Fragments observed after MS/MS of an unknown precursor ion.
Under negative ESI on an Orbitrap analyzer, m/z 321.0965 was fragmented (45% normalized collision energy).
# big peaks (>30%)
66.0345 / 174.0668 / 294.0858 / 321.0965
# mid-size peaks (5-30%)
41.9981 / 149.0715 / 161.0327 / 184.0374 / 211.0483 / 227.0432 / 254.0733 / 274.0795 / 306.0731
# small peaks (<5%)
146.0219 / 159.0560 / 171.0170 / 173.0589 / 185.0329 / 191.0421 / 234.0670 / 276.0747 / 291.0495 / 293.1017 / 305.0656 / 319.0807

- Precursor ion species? [M-H]-
- Elemental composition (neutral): C15H13F3N4O
- Elucidated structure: O=c1[nH]c(C2CC2)nc2c1CN(c1ccc(C(F)(F)F)cn1)C2
